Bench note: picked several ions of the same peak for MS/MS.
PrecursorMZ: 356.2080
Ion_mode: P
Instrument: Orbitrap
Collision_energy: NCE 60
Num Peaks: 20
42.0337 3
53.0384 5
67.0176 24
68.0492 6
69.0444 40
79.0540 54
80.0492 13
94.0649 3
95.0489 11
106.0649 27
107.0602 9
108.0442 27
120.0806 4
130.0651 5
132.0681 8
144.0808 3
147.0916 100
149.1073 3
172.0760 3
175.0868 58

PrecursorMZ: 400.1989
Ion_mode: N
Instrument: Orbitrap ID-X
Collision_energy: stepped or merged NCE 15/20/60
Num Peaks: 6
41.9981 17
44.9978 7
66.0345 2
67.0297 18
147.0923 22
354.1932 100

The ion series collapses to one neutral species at 355.2007 from 356.2080 as [M+H]+; 355.2007 from 400.1989 as [M+HCOO]-.
FORMULA	C19H25N5O2
FRAGMENTS	from the [M+HCOO]- precursor, 354.1932 C19H24N5O2-; 147.0923 C9H11N2-; 67.0297 C3H3N2-; 41.9981 CNO-
SMILES	Cc1nc(C2CC2)nc(C)c1C(=O)NC1CC(Cn2cccn2)CC1O
